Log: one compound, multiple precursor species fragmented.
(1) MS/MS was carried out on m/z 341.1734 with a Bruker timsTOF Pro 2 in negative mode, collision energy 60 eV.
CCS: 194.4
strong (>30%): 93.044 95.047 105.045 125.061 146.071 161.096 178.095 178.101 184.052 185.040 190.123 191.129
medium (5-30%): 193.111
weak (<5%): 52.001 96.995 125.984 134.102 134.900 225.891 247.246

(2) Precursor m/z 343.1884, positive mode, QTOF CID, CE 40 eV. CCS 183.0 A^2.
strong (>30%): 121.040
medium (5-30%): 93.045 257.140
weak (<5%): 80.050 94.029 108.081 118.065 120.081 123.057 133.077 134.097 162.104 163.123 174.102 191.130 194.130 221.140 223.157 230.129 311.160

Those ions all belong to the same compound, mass 342.1807 from 341.1734 as [M-H]-; 342.1811 from 343.1884 as [M+H]+.
formula	C17H22N6O2
fragments	from the [M+H]+ precursor, 223.157 C11H19N4O+; 162.104 C9H12N3+; 121.040 C6H5N2O+; 93.045 C5H5N2+
smiles	COCc1n[nH]c(C2CN(C(=O)c3cncnc3C)CC2C2CC2)n1
